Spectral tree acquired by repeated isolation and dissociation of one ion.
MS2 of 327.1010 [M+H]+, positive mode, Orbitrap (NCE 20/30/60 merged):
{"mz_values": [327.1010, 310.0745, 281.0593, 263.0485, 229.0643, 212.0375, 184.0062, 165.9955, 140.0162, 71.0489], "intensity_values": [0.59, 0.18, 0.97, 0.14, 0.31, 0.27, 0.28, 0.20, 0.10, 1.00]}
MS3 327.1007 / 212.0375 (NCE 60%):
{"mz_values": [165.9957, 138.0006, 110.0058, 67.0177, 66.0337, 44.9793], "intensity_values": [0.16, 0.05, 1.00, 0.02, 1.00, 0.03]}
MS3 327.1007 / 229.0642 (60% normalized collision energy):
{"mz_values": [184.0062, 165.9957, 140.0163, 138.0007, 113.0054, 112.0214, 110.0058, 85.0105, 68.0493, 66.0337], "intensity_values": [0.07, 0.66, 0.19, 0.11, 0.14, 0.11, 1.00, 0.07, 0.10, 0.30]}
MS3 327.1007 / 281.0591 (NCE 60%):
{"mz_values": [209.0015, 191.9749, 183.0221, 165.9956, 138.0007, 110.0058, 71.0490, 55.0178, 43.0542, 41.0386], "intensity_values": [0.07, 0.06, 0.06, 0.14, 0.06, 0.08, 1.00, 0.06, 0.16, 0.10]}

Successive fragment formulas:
C14H19N2O5S+, minus C5H9NO2 gives C9H10NO3S+
C14H19N2O5S+, minus C5H6O2 gives C9H13N2O3S+
C14H19N2O5S+, minus C2H6O gives C12H13N2O4S+
What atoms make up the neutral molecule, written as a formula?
C14H18N2O5S
Canonical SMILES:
CCOC(=O)c1sc(NC(=O)C2CCCO2)c(C(N)=O)c1C
